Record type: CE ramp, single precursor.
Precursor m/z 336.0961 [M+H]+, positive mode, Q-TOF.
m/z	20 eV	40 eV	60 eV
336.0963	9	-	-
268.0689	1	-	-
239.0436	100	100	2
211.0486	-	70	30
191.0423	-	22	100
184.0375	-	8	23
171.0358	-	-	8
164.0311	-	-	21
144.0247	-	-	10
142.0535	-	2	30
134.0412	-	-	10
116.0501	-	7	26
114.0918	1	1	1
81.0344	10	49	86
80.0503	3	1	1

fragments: 239.0436 C11H6F3N2O+; 211.0486 C10H6F3N2+
formula: C16H12F3N3O2
smiles: C(NC(=O)c1cccc(-n2nccc2C(F)(F)F)c1)c1ccoc1
